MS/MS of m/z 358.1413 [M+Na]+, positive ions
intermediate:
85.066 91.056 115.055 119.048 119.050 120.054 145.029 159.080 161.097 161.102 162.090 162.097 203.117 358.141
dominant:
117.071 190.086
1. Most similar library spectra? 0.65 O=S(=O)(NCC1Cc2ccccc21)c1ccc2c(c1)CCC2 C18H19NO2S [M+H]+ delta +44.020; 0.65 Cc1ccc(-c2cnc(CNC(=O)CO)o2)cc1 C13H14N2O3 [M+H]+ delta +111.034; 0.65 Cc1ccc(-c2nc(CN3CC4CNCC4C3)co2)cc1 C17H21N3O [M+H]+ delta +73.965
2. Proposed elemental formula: C21H21NO3
3. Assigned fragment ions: 159.080 C11H11O+; 119.050 C8H7O+; 117.071 C9H9+; 115.055 C9H7+; 91.056 C7H7+
4. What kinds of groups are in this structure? carboxylic acid; amide; benzene ring
5. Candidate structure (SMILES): O=C(O)Cc1cccc(C(=O)N(C2CC2)C2CCc3ccccc32)c1
6. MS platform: Bruker timsTOF Pro 2
7. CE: 40 eV
8. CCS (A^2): 187.0
